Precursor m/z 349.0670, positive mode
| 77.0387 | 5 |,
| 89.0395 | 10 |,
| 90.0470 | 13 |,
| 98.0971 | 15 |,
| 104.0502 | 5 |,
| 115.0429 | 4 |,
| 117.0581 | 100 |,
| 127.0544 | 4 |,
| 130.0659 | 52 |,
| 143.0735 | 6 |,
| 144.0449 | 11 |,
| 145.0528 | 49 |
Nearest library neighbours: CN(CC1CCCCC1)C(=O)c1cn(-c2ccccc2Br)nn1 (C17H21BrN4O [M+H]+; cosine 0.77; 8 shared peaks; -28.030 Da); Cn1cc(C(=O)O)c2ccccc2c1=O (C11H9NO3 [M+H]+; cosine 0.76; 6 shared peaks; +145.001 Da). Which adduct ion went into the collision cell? [M+H]+. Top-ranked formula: C15H17BrN4O. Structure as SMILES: O=C(c1cn(-c2ccccc2Br)nn1)N1CCCCCC1. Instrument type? Bruker timsTOF Pro 2. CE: 60 eV. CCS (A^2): 170.7.
